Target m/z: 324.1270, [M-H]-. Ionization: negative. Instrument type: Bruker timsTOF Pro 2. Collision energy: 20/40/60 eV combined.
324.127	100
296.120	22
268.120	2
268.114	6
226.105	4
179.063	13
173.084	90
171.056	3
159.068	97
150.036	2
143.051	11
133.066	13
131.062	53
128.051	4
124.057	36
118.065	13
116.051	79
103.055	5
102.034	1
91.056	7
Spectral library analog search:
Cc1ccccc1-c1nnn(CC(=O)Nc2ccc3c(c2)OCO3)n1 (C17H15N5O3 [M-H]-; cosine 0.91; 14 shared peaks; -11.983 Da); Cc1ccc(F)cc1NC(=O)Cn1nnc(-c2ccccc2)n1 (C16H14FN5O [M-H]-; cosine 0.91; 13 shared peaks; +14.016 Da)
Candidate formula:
C17H16FN5O
Candidate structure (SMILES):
Cc1ccc(NC(=O)Cn2nnc(-c3ccccc3C)n2)cc1F
Title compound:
N-(3-fluoro-4-methylphenyl)-2-[5-(2-methylphenyl)-2H-1,2,3,4-tetrazol-2-yl]acetamide
